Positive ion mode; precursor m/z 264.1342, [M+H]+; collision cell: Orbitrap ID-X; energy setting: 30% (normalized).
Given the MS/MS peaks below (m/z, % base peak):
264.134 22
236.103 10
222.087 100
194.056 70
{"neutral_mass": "263.1270", "precursor_ion": "C13H18N3O3+", "fragments": "236.103 C11H14N3O3+; 222.087 C10H12N3O3+; 194.056 C8H8N3O3+", "neutral_losses": "C2H4 (ethylene) to 236.103, C3H6 (propene) to 222.087", "formula": "C13H17N3O3", "rdbe": "7", "groups": "ester; pyridine; pyrazole", "smiles": "CCOC(=O)c1cc(=O)[nH]c2c1c(C)nn2C(C)C"}
